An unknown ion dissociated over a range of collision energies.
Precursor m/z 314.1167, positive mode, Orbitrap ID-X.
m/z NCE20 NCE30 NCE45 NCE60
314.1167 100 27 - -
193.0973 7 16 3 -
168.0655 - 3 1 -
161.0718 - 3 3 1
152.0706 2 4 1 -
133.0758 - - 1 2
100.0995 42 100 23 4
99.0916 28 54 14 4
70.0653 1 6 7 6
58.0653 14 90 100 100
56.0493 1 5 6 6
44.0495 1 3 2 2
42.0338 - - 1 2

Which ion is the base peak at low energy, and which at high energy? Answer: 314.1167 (C13H20N3O4S+) and 58.0653 (C3H8N+), respectively.
Question: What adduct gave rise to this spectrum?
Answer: [M+H]+
Question: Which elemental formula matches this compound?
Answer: C13H19N3O4S
Question: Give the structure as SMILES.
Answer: c1(S(=O)(=O)N2CCN(C)CC2)ccc(C(=O)OC)c(C)n1
